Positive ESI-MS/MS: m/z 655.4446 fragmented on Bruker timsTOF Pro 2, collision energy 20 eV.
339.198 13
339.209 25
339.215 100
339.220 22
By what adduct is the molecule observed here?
[2M+Na]+
Mass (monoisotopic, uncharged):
316.2263
Deduce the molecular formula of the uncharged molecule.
C18H28N4O
Precursor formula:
C36H56N8NaO2+
What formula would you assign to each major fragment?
339.215 C18H28N4NaO+
